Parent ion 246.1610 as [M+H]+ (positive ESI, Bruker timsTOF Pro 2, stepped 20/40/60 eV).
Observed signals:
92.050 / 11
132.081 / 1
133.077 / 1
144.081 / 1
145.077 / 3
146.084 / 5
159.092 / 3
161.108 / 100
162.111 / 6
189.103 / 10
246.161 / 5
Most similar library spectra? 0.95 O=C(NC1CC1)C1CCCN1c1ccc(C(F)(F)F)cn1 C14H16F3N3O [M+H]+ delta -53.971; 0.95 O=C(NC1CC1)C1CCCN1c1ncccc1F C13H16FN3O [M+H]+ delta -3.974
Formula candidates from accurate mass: C11H20FN3O2 (-0.9 ppm), C12H24NO2P (-3.0 ppm), C14H19N3O (+3.7 ppm), C13H24ClNO (-3.7 ppm), C9H19F4N3 (+9.0 ppm)
Formula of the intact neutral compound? C14H19N3O
In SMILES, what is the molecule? Cc1cccc(N2CCCC2C(=O)NC2CC2)n1
